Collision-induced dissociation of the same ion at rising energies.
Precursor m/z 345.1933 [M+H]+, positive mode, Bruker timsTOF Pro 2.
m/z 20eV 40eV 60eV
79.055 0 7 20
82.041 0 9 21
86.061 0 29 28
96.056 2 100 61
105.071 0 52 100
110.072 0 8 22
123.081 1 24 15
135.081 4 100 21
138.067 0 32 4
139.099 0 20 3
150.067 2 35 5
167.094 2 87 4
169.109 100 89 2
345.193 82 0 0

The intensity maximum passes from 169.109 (C7H13N4O+) at low energy to 105.071 (C8H9+) at high energy.
{"fragments": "169.109 C7H13N4O+; 167.094 C7H11N4O+; 150.067 C7H8N3O+; 139.099 C6H11N4+; 138.067 C6H8N3O+; 135.081 C9H11O+; 123.081 C8H11O+; 110.072 C5H8N3+", "formula": "C18H24N4O3", "smiles": "c1(OCCC(=O)Nc2cnn(CC(=O)N(C)C)c2)cc(C)cc(C)c1"}
